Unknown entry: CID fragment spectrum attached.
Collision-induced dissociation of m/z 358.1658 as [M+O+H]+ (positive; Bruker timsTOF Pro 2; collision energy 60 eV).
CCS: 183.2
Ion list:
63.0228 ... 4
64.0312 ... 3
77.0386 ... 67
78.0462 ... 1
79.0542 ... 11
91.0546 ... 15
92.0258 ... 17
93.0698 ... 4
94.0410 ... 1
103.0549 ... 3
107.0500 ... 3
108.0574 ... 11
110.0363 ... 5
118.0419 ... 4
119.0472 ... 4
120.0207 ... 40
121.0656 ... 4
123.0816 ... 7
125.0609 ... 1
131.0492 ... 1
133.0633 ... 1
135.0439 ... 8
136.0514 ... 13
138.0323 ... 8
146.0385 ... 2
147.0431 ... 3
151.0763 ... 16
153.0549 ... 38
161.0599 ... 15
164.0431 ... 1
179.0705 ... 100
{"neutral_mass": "341.1627", "fragments": "179.0705 C10H11O3+, 161.0599 C10H9O2+, 153.0549 C8H9O3+, 151.0763 C9H11O2+, 120.0207 C7H4O2+, 92.0258 C6H4O+, 91.0546 C7H7+, 77.0386 C6H5+", "formula": "C20H23NO4", "rdbe": "10", "groups": "alcohol; methoxy; tertiary amine; benzene ring", "smiles": "c1c(CN2CCc3ccccc3C2CO)cc(OC)c2c1OCCO2"}
